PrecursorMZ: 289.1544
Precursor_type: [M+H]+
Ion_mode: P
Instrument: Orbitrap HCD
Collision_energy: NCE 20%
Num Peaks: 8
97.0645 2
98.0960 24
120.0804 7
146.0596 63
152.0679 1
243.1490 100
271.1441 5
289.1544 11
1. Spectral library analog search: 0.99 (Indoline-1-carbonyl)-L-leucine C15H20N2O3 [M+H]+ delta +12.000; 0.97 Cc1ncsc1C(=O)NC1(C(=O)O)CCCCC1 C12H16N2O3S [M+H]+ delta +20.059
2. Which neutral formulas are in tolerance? C14H22F2N2S (-0.2 ppm), C16H20N2O3 (-0.9 ppm), C11H23F3N2OS (-4.1 ppm), C13H21FN2O4 (-4.9 ppm); 13 CHNOPSFCl formulas within 5 ppm
3. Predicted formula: C16H20N2O3
4. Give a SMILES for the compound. O=C(NC1(C(=O)O)CCCCC1)N1CCc2ccccc21
